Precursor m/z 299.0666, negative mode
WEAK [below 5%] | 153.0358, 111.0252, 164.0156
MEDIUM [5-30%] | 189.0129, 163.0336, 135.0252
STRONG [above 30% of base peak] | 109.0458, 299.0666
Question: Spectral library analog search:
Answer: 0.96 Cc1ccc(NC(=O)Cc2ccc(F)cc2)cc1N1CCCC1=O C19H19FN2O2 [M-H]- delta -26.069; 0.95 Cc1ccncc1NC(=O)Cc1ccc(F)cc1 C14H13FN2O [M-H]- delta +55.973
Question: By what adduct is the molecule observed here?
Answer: [M-H]-
Question: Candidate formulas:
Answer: C12H16ClF3O3 (-0.4 ppm), C13H14F2N2O2S (-1.8 ppm), C16H13FN2OS (+2.0 ppm), C14H18FO2PS (-3.5 ppm); 22 CHNOPSFCl formulas within 5 ppm
Question: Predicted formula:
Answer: C16H13FN2OS
Question: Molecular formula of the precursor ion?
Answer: C16H12FN2OS-
Question: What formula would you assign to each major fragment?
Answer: 189.0129 C9H5N2OS-; 163.0336 C8H7N2S-; 109.0458 C7H6F-
Question: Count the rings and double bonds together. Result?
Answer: 11
Question: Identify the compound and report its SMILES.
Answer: Cc1nc2ccc(NC(=O)Cc3ccc(F)cc3)cc2s1
Question: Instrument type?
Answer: Orbitrap ID-X
Question: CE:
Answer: NCE 30%
